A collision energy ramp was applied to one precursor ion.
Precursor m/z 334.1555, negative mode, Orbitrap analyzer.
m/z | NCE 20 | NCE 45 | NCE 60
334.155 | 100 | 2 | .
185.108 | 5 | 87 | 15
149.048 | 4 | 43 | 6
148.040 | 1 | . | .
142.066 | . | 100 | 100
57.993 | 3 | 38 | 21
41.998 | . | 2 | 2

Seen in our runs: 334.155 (C20H20N3O2-) tops the low-energy scan, 142.066 (C10H8N-) tops the high-energy scan.
- Selected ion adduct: [M-H]-
- Composition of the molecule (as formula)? C20H21N3O2
- Compound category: Indoles and derivatives / N-alkylindoles
- Substance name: Tubastatin A
- What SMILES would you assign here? CN1CCc2c(c3ccccc3n2Cc2ccc(C(=O)NO)cc2)C1
